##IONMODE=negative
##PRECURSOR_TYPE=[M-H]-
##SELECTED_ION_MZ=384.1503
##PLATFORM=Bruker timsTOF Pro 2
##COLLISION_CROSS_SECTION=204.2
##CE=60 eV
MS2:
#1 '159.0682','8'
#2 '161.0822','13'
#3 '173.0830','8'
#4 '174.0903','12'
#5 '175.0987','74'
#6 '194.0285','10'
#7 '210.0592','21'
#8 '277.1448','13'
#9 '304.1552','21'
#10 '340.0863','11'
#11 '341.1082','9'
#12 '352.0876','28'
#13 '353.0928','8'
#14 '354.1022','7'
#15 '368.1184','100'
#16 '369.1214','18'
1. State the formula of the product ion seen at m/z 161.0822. C8H9N4-
2. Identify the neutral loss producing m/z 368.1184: CH4
3. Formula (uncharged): C19H23N5O2S
4. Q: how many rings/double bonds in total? 11
5. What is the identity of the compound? 1-methyl-N-[3-(propan-2-yl)-[1,2,4]triazolo[4,3-a]pyridin-6-yl]-1,2,3,4-tetrahydroquinoline-7-sulfonamide
6. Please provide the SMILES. CC(C)c1nnc2ccc(NS(=O)(=O)c3ccc4c(c3)N(C)CCC4)cn12
